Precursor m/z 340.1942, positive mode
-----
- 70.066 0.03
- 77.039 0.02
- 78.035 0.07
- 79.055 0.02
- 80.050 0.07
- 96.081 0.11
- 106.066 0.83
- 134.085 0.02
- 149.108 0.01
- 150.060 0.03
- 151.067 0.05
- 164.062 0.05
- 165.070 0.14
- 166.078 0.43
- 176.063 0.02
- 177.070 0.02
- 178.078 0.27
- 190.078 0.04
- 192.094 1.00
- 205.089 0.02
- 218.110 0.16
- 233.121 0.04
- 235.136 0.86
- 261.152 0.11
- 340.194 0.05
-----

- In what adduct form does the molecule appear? [M+H]+
- Formula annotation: C19H22FN5
- Formula, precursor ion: C19H23FN5+
- Double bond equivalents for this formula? 11
- Report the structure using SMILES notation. CC(c1ccccn1)N1CCN(c2nc3c(F)cccc3n2C)CC1
- Which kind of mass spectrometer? Bruker timsTOF Pro 2
- CE: 40 eV
- CCS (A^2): 173.9
